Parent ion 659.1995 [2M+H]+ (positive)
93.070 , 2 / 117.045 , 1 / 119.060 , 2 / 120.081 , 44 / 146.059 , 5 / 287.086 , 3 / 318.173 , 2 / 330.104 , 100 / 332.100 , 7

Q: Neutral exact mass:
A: 329.0946
Q: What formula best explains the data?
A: C15H15N5O2S
Q: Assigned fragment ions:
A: 120.081 C8H10N+
Q: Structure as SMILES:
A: Cc1cccc(C)c1NS(=O)(=O)c1cccc(-n2cnnn2)c1
Q: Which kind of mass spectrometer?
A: Bruker timsTOF Pro 2
Q: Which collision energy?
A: 20/40/60 eV combined
Q: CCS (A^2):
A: 239.5
